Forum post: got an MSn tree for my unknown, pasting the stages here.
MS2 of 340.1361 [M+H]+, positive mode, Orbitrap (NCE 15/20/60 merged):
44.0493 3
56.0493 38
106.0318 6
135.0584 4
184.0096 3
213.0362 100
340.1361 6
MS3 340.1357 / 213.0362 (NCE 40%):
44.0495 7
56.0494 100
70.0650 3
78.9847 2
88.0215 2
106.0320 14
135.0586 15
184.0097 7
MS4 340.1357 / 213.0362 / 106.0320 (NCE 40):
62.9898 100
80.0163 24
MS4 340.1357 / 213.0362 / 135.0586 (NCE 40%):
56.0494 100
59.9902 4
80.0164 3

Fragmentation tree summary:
C12H26N3O4S2+, minus C7H13NO gives C5H13N2O3S2+, minus C2H5NO2S gives C3H8NOS+
C12H26N3O4S2+, minus C7H13NO gives C5H13N2O3S2+, minus CH2O2S gives C4H11N2OS+
- Proposed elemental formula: C12H25N3O4S2
- Assigned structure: CCC(C)(C)CNC(=O)N1CCS(=O)(=NS(C)(=O)=O)CC1
